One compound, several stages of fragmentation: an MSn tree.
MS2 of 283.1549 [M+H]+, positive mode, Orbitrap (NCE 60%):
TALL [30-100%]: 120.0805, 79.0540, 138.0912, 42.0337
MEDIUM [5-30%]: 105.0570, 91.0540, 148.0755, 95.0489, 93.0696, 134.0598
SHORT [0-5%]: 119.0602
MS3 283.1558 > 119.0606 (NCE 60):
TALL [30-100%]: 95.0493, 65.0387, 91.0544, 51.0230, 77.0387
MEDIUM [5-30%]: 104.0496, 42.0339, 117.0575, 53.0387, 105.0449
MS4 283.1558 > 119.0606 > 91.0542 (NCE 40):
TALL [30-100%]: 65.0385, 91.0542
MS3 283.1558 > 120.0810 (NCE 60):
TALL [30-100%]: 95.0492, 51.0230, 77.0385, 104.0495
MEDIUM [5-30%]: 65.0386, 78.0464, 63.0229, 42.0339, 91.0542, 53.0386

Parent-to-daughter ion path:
C16H19N4O+ -(C9H12N2O)-> C7H7N2+ -(N2)-> C7H7+
C16H19N4O+ -(C8H9N3O)-> C8H10N+
formula: C16H18N4O
smiles: C(=O)(Nc1nccnc1C1CC1)c1cccc(N(C)C)c1
